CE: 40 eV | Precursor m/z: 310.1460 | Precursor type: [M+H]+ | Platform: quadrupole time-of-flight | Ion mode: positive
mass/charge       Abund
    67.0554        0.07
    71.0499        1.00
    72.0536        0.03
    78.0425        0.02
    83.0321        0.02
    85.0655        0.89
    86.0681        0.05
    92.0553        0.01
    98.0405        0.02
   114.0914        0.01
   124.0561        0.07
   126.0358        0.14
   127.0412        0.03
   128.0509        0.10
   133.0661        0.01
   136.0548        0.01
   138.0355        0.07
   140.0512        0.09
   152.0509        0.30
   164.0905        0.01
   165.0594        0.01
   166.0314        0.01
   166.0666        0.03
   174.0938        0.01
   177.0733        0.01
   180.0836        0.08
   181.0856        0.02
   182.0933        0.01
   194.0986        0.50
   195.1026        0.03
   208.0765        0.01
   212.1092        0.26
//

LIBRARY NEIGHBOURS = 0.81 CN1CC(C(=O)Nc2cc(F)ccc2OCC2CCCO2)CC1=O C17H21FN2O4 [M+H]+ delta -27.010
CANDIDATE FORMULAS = C16H20FNO4 (+3.5 ppm), C14H17F2N5O (-4.5 ppm), C11H20F5NO3 (+7.7 ppm); 29 CHNOPSFCl formulas within 10 ppm
FORMULA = C16H20FNO4
FRAGMENTS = 194.0986 C11H13FNO+, 85.0655 C5H9O+, 71.0499 C4H7O+
SMILES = O=C(Nc1cc(F)ccc1OCC1CCCO1)C1CCCO1
